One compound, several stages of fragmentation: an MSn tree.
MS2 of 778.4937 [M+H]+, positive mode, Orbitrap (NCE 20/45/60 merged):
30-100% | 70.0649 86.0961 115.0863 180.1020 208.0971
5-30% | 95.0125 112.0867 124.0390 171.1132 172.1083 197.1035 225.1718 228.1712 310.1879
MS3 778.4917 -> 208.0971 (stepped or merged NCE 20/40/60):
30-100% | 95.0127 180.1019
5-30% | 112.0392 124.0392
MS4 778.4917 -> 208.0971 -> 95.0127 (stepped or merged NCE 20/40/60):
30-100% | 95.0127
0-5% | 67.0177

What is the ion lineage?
C36H64N11O8+ -(C25H50N10O5)-> C11H14NO3+ -(C6H11NO)-> C5H3O2+
FORMULA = C36H63N11O8
NAME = 2-furoyl-LIGRLO-amide
SMILES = CCC(C)C(NC(=O)C(CC(C)C)NC(=O)c1ccco1)C(=O)NCC(=O)NC(CCCN=C(N)N)C(=O)NC(CC(C)C)C(=O)NC(CCCN)C(N)=O
